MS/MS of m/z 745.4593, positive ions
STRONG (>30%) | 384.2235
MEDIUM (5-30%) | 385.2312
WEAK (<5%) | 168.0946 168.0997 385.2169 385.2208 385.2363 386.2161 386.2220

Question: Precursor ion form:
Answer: [2M+Na]+
Question: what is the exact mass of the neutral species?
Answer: 361.2365
Question: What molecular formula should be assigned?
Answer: C20H31N3O3
Question: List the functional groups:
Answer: alcohol, aniline nitrogen, urea, benzene ring, piperidine
Question: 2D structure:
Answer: O=C(NCc1ccccc1N1CCCCC1)N1CCCC(OCCO)C1
Question: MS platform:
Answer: Bruker timsTOF Pro 2
Question: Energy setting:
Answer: stepped 20/40/60 eV
Question: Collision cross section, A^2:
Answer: 267.4
